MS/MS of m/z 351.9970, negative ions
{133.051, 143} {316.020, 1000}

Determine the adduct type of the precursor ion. [M+Cl]-. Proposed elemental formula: C13H12BrN5. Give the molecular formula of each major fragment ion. 316.020 C13H11BrN5-. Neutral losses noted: ClH (hydrogen chloride) to 316.020. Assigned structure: Cc1nnc2ccc(NCc3ccc(Br)cc3)nn12. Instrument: Orbitrap ID-X. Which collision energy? NCE 20.
